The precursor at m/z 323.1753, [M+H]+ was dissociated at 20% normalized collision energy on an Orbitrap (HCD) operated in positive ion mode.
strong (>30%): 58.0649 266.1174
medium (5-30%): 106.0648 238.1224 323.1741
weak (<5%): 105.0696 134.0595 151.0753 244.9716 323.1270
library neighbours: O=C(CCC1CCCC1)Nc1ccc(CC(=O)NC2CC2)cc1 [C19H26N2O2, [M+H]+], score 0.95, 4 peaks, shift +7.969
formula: C20H22N2O2
rdbe: 11
smiles: O=C(CCc1ccccc1)Nc1ccc(CC(=O)NC2CC2)cc1
